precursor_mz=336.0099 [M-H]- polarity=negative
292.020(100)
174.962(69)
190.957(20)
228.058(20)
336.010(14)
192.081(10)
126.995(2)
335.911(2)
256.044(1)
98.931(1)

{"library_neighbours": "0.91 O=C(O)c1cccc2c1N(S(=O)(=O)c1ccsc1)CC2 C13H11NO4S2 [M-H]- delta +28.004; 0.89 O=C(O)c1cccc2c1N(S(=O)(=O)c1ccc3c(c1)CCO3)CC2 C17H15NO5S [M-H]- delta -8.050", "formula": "C15H12ClNO4S", "fragments": "292.020 C14H11ClNO2S-; 174.962 C6H4ClO2S-", "smiles": "O=C(O)c1cccc2c1N(S(=O)(=O)c1ccccc1Cl)CC2", "instrument": "Orbitrap ID-X", "collision_energy": "15% (normalized)"}
